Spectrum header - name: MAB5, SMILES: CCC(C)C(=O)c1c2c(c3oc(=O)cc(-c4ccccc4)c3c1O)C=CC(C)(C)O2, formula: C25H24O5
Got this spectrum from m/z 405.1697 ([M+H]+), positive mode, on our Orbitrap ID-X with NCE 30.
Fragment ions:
171.0438: 4%
303.1022: 4%
317.1171: 9%
321.1124: 6%
331.1326: 3%
333.1121: 3%
345.1100: 7%
345.1490: 21%
359.1639: 17%
369.1476: 4%
387.1593: 100%
405.1700: 18%
